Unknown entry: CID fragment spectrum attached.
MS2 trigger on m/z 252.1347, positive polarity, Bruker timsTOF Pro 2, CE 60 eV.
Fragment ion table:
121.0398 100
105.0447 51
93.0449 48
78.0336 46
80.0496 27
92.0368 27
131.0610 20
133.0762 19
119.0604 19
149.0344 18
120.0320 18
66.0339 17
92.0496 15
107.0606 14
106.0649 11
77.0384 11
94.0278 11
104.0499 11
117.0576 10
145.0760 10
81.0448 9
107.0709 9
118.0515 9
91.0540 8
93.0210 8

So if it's [M+H]+, the molecule itself is 252.1347 - 1.0073 = 251.1274 Da.
Searched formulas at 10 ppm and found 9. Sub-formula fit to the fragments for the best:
C12H17N3O3 +1.7 ppm, 100%
C7H18ClN7O +5.1 ppm, 12%
C10H14FN7 -8.2 ppm, 95%
Peak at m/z 149.0344: consistent with C7H5N2O2+ from C12H17N3O3, impossible for C10H14FN7.
Top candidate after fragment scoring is C12H17N3O3 at +1.7 ppm with RDBE 6.
Candidate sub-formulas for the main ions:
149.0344 C7H5N2O2+, loss of C5H13NO
133.0762 C8H9N2+, loss of C4H9NO3
121.0398 C6H5N2O+, loss of C6H13NO2
119.0604 C7H7N2+, loss of C5H11NO3
105.0447 C6H5N2+, loss of C6H13NO3
93.0449 C5H5N2+, loss of C7H13NO3
92.0368 C5H4N2+, loss of C7H14NO3
80.0496 C5H6N+, loss of C7H12N2O3
78.0336 C5H4N+, loss of C7H14N2O3
Which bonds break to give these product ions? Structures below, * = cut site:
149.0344 *c1cnc(OC)c(C(N)=O)c1
Annotated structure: 2-methoxy-5-{[(3-methyloxetan-3-yl)methyl]amino}pyridine-3-carboxamide (C12H17N3O3), COc1ncc(NCC2(C)COC2)cc1C(N)=O
